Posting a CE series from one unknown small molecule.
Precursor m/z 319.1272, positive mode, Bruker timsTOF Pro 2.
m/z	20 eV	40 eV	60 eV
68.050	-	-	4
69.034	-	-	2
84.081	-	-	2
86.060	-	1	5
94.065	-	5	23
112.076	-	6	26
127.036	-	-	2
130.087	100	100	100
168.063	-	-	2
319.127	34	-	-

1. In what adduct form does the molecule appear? [M+H]+
2. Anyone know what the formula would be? C14H17F3N2O3
3. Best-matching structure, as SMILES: CC(C(=O)Nc1ccccc1C(F)(F)F)N1CC(O)C(O)C1
